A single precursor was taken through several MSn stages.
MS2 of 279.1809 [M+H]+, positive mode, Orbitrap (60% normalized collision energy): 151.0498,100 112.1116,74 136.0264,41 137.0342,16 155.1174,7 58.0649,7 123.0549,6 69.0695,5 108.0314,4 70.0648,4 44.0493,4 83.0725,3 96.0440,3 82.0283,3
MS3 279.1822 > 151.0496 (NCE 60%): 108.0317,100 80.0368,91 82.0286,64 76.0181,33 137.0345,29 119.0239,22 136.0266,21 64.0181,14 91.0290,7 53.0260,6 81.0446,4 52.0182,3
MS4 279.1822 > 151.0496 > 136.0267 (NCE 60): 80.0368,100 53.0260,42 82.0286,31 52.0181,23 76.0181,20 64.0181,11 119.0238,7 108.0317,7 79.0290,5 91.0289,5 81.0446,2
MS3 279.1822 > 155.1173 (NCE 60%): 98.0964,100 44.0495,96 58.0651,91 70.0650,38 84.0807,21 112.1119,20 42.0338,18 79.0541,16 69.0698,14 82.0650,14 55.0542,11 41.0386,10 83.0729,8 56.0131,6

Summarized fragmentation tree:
C14H23N4O2+ -(C7H16N2)-> C7H7N2O2+ -(CH3)-> C6H4N2O2+
C14H23N4O2+ -(C6H8N2O)-> C8H15N2O+
1. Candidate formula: C14H22N4O2
2. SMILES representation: COc1ccc(NC(=O)NCC2CCN(C)CC2)cn1
